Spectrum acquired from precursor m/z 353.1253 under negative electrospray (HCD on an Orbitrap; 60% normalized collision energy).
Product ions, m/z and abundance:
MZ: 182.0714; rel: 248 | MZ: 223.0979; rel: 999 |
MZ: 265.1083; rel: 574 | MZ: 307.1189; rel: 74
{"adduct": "[M+HCOO]-", "candidate_formulas": "C17H16N4O2 (-0.7 ppm), C8H18FN8O2P (-1.1 ppm), C10H21F4N2O2P (-1.9 ppm), C10H16N10S (-3.0 ppm), C10H13FN10O (+4.3 ppm); 20 CHNOPSFCl formulas within 5 ppm", "formula": "C17H16N4O2", "precursor_ion": "C18H17N4O4-", "fragments": "307.1189 C17H15N4O2-; 265.1083 C15H13N4O-", "smiles": "CC(=O)Nc1cc(NC(C)=O)cc(-c2nc3ccccc3[nH]2)c1"}
